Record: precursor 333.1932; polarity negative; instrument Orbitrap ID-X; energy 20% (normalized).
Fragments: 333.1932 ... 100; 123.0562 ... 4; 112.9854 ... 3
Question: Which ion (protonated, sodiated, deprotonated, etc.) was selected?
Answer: [M-H]-
Question: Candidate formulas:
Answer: C17H26N4O3 (0.0 ppm), C17H34O2S2 (+1.4 ppm), C15H31N2O4P (-5.0 ppm); 11 CHNOPSFCl formulas within 5 ppm
Question: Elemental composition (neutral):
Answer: C17H26N4O3
Question: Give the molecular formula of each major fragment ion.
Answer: 123.0562 C6H7N2O-
Question: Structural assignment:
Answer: COc1cc(NC(=O)N2CCN(C3CCOCC3)CC2C)ccn1
